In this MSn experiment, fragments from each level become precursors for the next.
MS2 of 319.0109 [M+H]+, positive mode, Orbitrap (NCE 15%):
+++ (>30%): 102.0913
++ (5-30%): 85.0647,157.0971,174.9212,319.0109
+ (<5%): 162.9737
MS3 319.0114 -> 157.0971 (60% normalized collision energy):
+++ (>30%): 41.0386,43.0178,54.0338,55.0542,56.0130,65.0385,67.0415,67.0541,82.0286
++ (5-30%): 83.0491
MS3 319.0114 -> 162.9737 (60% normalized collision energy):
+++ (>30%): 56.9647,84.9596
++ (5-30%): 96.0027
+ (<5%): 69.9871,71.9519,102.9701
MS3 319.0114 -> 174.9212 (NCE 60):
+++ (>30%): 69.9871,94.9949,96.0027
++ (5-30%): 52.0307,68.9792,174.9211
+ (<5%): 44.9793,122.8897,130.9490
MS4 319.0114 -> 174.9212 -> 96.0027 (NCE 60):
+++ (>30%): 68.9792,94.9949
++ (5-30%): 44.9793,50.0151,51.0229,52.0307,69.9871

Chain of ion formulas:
C11H16BrN2O2S+ -(C4H3BrS)-> C7H13N2O2+
C11H16BrN2O2S+ -(C6H12N2O2)-> C5H4BrS+ -(Br)-> C5H4S+
Formula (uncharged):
C11H15BrN2O2S
Deduced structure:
C1CCOC1CNC(=O)NCc1ccc(Br)s1
